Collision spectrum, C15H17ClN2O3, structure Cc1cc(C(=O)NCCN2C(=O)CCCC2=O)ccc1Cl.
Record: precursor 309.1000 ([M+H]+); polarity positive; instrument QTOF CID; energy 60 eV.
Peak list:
- 125.016 | 100
- 89.039 | 36
- 153.011 | 18
- 99.000 | 15
Ion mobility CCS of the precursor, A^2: 173.0
